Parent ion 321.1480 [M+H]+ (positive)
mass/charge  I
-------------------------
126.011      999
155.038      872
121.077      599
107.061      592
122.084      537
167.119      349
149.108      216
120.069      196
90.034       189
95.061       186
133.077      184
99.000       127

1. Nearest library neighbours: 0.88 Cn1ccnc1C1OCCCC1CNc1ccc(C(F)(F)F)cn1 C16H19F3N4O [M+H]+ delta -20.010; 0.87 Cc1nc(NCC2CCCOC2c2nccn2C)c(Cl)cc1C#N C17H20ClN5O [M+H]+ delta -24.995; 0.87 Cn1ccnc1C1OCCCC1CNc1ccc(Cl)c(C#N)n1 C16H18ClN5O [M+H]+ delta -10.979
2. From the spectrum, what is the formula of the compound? C16H21ClN4O
3. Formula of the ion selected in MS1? C16H22ClN4O+
4. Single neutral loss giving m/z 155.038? C9H14N2O
5. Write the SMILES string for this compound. Cc1cc(Cl)cnc1NCC1CCCOC1c1nccn1C
6. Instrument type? Bruker timsTOF Pro 2
7. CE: 60 eV
8. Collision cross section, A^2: 173.2
